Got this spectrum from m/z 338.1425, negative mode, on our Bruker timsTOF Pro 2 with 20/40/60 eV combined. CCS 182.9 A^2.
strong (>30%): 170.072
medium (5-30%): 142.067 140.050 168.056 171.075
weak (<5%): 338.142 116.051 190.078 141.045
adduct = [M-H]-
formula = C18H18FN5O
smiles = Cc1cccnc1CNC(=O)Nc1ccnn1Cc1ccccc1F
